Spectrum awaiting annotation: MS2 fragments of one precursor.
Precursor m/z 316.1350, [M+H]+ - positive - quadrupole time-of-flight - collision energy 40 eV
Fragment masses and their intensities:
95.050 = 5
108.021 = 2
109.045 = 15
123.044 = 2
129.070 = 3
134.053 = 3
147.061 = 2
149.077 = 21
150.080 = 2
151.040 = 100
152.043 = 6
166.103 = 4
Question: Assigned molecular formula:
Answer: C18H18FNO3
Question: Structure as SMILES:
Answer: COc1ccc(C(=O)N2CCC(c3cccc(F)c3)C2)c(O)c1
